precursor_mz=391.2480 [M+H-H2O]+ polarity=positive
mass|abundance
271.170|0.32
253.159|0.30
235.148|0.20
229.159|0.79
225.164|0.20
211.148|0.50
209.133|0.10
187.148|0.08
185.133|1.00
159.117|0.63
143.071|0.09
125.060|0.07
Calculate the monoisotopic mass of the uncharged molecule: 408.2512. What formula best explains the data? C23H36O6. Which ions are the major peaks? 271.170 C18H23O2+; 229.159 C16H21O+; 211.148 C16H19+; 185.133 C14H17+; 159.117 C12H15+. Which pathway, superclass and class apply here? Polyketides / Cyclic polyketides. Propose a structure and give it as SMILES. CCC(C)C(=O)OC1CCC=C2C=CC(C)C(CCC(O)CC(O)CC(=O)O)C21. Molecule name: Mevinic acid. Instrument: Orbitrap ID-X. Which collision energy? 20% (normalized).
